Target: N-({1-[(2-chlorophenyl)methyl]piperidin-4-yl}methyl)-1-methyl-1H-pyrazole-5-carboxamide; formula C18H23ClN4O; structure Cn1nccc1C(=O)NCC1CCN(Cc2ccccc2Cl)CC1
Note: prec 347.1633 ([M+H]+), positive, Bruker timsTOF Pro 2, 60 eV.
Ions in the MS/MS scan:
BEGIN PEAKS
125.0160 100 = C7H6Cl+
89.0394 12 = C7H5+
99.0002 7
109.0405 3 = C5H5N2O+
END PEAKS
Ion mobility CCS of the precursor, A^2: 181.9
